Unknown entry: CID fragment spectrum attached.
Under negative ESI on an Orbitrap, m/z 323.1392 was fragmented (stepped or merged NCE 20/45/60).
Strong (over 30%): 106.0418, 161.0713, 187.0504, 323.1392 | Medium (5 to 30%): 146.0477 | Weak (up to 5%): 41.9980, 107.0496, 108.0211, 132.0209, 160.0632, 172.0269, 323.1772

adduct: [M-H]-
formula: C19H20N2O3
smiles: CCOc1ccc(CC(=O)Nc2ccc3c(c2)CC(=O)N3C)cc1
